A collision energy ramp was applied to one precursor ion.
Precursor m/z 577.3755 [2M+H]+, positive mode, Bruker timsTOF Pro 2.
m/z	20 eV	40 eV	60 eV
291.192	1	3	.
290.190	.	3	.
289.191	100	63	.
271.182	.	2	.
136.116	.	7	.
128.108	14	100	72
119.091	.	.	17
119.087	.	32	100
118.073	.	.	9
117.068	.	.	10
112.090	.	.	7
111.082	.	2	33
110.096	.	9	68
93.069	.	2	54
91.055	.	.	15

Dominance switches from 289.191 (C17H25N2O2+) to 119.087 (C9H11+) across the collision energy range.
Question: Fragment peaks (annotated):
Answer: 289.191 C17H25N2O2+; 128.108 C7H14NO+; 119.087 C9H11+; 111.082 C7H11O+; 110.096 C7H12N+; 93.069 C7H9+; 91.055 C7H7+
Question: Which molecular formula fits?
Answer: C17H24N2O2
Question: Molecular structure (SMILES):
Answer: CCc1ccccc1CNC(=O)NCC1CC2CCC1O2
Question: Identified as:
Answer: 1-[(2-ethylphenyl)methyl]-3-({7-oxabicyclo[2.2.1]heptan-2-yl}methyl)urea
